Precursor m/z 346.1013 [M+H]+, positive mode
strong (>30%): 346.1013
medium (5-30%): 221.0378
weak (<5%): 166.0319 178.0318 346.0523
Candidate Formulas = C9H20FN5O4S2 (-0.1 ppm), C16H18ClF2NO3 (-0.9 ppm), C17H16FN3O2S (-2.0 ppm), C9H18ClF2N7OS (-2.9 ppm), C8H15F3N7O3P (+4.1 ppm); 45 CHNOPSFCl formulas within 5 ppm
Formula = C17H16FN3O2S
Fragments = 221.0378 C10H9N2O2S+, 178.0318 C9H8NOS+
Smiles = C(=O)(NCc1ccc(F)cc1)NCc1sc(-c2ccco2)nc1C
Instrument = Orbitrap ID-X
Collision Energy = 20% (normalized)
